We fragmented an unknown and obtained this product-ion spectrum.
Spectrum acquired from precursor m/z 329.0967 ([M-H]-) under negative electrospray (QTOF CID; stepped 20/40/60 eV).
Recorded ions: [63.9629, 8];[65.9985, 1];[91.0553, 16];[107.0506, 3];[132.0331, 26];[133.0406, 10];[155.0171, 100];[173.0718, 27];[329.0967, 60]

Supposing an [M-H]- ion, M works out to 329.0967 + 1.0073 = 330.1040 Da.
Q: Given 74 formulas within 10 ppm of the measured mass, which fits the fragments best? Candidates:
C17H18N2O3S +0.5 ppm, 100%
C13H22F3O2PS +2.9 ppm, 99%
C14H19FN2O4S -3.0 ppm, 100%
C11H19N6O2PS +3.6 ppm, 100%
C10H15FN8O2S +5.2 ppm, 100%
Rather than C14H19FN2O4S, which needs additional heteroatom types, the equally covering C17H18N2O3S is selected (+0.5 ppm, RDBE 10).
Major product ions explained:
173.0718 C10H9N2O-, loss of C7H8O2S
155.0171 C7H7O2S-, loss of C10H10N2O
133.0406 C7H5N2O-, loss of C10H12O2S
132.0331 C7H4N2O-, loss of C10H13O2S
107.0506 C7H7O-, loss of C10H10N2O2S
91.0553 C7H7-, loss of C10H10N2O3S
63.9629 O2S-, loss of C17H17N2O
Cleavage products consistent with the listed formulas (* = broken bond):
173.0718 *CCCn1ccc(C)c(C#N)c1=O
155.0171 *S(=O)(=O)c1ccc(C)cc1
133.0406 *n1ccc(C)c(C#N)c1=O
132.0331 *n1ccc(C)c(C#N)c1=O
Verdict: Cc1ccc(S(=O)(=O)CCCn2ccc(C)c(C#N)c2=O)cc1 (formula C17H18N2O3S).
